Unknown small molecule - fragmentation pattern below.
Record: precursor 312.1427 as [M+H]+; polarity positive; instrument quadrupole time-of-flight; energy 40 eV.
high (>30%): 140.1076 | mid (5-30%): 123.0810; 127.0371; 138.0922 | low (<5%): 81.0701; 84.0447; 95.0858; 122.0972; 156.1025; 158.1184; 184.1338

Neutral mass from [M+H]+: 312.1427 - 1.0073 = 311.1354 Da.
27 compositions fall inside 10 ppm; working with C13H20F3NO4 (+3.2 ppm; RDBE 3).
Here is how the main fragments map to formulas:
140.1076 C8H14NO+, loss of C5H7F3O3
127.0371 C4H6F3O+, loss of C9H15NO3
123.0810 C8H11O+, loss of C5H10F3NO3
Which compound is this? 3-{1-[2-(2,2,2-trifluoroethoxy)propanoyl]piperidin-2-yl}propanoic acid, C13H20F3NO4, SMILES FC(F)(F)COC(C)C(=O)N1CCCCC1CCC(=O)O.
